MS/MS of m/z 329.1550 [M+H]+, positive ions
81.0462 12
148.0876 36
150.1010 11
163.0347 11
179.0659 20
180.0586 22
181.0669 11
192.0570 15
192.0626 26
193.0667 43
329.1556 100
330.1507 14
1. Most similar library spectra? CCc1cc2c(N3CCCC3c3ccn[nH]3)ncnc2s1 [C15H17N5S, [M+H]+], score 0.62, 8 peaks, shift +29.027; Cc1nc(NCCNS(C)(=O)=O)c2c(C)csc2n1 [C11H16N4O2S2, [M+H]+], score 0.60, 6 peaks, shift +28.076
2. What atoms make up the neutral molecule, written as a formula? C16H20N6S
3. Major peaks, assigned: 193.0667 C9H11N3S+; 180.0586 C8H10N3S+; 163.0347 C8H7N2S+; 148.0876 C8H10N3+; 81.0462 C4H5N2+
4. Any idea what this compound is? 3-(1-{2,5-dimethylthieno[2,3-d]pyrimidin-4-yl}piperidin-4-yl)-1H-pyrazol-5-amine
5. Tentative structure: Cc1nc(N2CCC(c3cc(N)[nH]n3)CC2)c2c(C)csc2n1
6. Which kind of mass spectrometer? Bruker timsTOF Pro 2
7. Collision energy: 40 eV
8. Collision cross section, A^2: 180.4
